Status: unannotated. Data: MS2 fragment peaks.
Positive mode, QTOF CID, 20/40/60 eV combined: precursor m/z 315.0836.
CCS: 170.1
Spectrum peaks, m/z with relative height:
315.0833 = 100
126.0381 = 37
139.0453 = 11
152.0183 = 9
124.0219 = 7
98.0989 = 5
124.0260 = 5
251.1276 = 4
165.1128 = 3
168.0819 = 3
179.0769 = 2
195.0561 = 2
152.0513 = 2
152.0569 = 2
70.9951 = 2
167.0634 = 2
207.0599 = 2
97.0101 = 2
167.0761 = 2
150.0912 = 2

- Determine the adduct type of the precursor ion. [M+H-CH3OH]+
- Suggest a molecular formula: C14H22N2O4S2
- Structure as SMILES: COC(C)c1nc(C)c(C(=O)N2CCS(=O)(=O)C(C)(C)C2)s1
